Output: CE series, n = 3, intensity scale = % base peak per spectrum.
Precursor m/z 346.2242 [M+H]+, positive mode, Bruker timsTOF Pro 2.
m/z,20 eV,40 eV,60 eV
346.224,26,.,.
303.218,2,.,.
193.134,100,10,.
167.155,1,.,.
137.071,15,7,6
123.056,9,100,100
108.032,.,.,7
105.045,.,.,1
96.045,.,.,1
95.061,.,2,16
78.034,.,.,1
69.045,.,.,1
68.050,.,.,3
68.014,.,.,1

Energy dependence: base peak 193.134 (C11H17N2O+) at low CE -> 123.056 (C6H7N2O+) at high CE.
Question: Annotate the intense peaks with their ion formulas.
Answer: 193.134 C11H17N2O+; 137.071 C7H9N2O+; 123.056 C6H7N2O+; 95.061 C5H7N2+
Question: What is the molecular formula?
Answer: C18H27N5O2
Question: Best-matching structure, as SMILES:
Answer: CCc1c(C(=O)NCc2cc3n(n2)CCCO3)cnn1C(CC)CC
